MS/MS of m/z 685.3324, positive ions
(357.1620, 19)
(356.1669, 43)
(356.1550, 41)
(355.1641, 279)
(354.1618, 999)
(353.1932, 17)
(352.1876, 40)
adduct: [2M+Na]+
neutral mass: 331.1718
formula: C18H25N3OS
fragments: 354.1618 C18H25N3NaOS+
instrument: Bruker timsTOF Pro 2
collision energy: 20 eV
ccs: 259.8
